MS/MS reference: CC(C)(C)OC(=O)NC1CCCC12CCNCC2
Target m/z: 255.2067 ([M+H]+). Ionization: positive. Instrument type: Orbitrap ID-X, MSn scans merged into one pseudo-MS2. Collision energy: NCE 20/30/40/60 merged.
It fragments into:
# above 30% of base peak
44.049 67.054 138.128 155.154 199.144
# 5-30%
41.039 55.054 79.054 81.070 109.101 255.207
# below 5%
43.054 57.070 65.039 69.070 82.065 95.085
